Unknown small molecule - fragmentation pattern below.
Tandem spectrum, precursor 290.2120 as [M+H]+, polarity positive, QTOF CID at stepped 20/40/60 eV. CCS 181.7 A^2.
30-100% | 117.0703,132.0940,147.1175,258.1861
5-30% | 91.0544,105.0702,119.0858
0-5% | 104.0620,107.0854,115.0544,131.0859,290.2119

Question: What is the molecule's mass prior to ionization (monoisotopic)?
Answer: 289.2042
Question: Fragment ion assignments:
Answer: 258.1861 C17H24NO+; 147.1175 C11H15+; 132.0940 C10H12+; 131.0859 C10H11+; 119.0858 C9H11+; 117.0703 C9H9+; 115.0544 C9H7+; 91.0544 C7H7+
Question: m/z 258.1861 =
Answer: C17H24NO+
Question: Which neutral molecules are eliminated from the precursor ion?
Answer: CH4O (methanol) to 258.1861
Question: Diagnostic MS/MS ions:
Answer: 91.0544 = benzyl/tropylium
Question: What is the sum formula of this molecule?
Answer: C18H27NO2
Question: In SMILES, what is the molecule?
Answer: COC1(CC(=O)NCc2ccc(C(C)(C)C)cc2)CCC1
